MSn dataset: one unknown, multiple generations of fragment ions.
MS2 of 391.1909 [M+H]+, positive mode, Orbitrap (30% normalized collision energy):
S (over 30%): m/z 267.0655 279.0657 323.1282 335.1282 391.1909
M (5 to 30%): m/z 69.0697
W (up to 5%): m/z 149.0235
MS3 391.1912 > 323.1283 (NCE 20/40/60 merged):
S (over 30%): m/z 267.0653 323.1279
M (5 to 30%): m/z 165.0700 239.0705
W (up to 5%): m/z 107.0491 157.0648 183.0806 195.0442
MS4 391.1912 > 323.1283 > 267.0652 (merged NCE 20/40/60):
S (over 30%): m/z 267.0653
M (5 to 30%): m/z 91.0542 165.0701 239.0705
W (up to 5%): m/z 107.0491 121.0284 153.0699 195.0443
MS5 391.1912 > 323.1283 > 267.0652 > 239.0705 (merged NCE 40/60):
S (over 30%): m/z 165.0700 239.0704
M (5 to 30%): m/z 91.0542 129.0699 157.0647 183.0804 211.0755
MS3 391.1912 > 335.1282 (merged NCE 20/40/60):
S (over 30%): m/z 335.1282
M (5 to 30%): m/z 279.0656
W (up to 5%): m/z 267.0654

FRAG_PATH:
C25H27O4+ -(C5H8)-> C20H19O4+ -(C4H8)-> C16H11O4+ -(CO)-> C15H11O3+
C25H27O4+ -(C4H8)-> C21H19O4+
Formula	C25H26O4
Name	Erysubin f
Smiles	CC(C)=CCc1cc(-c2coc3c(CC=C(C)C)c(O)ccc3c2=O)ccc1O
